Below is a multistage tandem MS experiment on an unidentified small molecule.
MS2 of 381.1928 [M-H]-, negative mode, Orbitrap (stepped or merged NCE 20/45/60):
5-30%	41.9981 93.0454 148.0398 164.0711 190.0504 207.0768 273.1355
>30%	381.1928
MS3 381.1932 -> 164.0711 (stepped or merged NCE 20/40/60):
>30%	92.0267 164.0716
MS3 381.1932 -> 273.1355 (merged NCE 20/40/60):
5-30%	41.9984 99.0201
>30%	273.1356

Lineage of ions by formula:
C21H25N4O3- -(C12H15N3O)-> C9H10NO2-
C21H25N4O3- -(C7H8O)-> C14H17N4O2-
1. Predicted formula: C21H26N4O3
2. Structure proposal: COc1cccc(C(=O)NCC(=O)NCC2CCN(c3ccncc3)CC2)c1
